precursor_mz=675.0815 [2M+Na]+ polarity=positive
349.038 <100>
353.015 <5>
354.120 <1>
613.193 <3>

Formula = C15H10N4O3S
Precursor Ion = C30H20N8NaO6S2+
Instrument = Bruker timsTOF Pro 2
Collision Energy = 20 eV
Ccs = 248.1
